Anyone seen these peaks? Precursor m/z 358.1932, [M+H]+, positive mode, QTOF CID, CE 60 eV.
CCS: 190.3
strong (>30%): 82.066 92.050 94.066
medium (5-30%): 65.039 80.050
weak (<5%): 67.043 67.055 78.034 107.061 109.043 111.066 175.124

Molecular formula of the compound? C20H24FN3O2. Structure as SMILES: Cc1ccc(F)c(OCC(=O)NC2CCN(Cc3cccnc3)CC2)c1.
